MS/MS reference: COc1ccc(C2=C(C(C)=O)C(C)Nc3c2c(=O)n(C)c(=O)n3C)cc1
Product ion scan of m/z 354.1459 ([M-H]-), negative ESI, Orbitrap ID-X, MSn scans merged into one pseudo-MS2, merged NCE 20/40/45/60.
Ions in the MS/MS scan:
41.0028 (4), 41.9982 (22), 55.0299 (5), 90.0344 (6), 104.0376 (9), 132.0324 (6), 147.0557 (11), 189.0535 (57), 204.0766 (100), 224.0580 (5), 246.0869 (27), 281.0791 (11), 281.0820 (3), 296.1024 (19), 297.1227 (3), 354.1434 (67)
